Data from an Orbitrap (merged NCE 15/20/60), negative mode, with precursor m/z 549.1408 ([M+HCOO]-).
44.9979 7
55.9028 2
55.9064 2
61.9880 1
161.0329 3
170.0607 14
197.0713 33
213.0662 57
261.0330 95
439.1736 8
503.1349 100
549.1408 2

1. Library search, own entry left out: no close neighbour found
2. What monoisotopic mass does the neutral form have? 504.1443
3. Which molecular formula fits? C24H23F3N4O3S
4. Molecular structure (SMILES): O=S(=O)(c1ccc(-c2ccnc(C(N)=O)c2)cc1)C1CCC(Nc2ccc(C(F)(F)F)cn2)CC1
5. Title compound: CCR6 inhibitor 1
